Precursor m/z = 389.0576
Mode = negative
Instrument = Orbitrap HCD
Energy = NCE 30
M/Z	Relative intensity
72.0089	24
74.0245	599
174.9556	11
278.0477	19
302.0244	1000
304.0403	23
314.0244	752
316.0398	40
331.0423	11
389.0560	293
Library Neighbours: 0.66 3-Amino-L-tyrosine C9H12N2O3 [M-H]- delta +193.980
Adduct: [M-H]-
Neutral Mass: 390.0650
Formula: C18H16Cl2N4O2
Fragments: 314.0244 C16H10Cl2N3-, 302.0244 C15H10Cl2N3-, 74.0245 C2H4NO2-
Class: Indoles and derivatives / Indoles
Smiles: Nc1ccc(-c2cc(Cl)c(Cl)c3[nH]c4c(c23)CN(C(=O)CO)CC4)cn1
